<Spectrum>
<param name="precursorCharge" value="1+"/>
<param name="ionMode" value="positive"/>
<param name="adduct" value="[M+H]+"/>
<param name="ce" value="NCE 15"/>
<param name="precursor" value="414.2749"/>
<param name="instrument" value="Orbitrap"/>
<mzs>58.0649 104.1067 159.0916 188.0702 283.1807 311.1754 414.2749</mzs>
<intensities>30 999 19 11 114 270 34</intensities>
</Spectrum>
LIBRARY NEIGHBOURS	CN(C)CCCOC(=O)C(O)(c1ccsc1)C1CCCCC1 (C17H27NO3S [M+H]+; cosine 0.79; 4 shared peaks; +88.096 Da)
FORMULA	C24H35N3O3
GROUPS	amide; benzene ring; indole
SMILES	CCOCCCNC(=O)C(Cc1c[nH]c2ccccc12)NC(=O)C1CCC(C)CC1
NAME	N-(3-ETHOXYPROPYL)-3-(1H-INDOL-3-YL)-2-[(4-METHYLCYCLOHEXYL)FORMAMIDO]PROPANAMIDE
